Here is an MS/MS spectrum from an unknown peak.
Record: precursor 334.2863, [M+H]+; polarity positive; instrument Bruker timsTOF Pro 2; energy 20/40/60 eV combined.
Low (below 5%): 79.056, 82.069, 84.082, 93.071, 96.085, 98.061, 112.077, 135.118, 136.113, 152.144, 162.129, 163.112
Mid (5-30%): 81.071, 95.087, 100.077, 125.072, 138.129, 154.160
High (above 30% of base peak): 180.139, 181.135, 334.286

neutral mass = 333.2780
formula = C20H35N3O
groups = tertiary amine, urea, piperidine, pyrrolidine
smiles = C=C(C)CN1CCC(NC(=O)N2CCCC2C2CCCCC2)CC1
